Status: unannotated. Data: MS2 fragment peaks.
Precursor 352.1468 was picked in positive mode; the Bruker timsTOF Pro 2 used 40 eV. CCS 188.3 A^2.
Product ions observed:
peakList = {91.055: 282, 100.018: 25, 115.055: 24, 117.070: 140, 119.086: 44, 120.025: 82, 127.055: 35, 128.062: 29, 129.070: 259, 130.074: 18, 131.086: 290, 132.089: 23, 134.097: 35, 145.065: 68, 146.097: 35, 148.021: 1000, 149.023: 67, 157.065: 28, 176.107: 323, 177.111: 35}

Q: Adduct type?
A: [M+H]+
Q: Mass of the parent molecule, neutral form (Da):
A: 351.1383
Q: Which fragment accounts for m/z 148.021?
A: C8H3FNO+
Q: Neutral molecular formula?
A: C20H18FN3O2
Q: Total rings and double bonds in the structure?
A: 13
Q: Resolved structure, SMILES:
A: CN1C(=O)CC(CNC(=O)c2ccc(F)c(C#N)c2)C1c1ccccc1
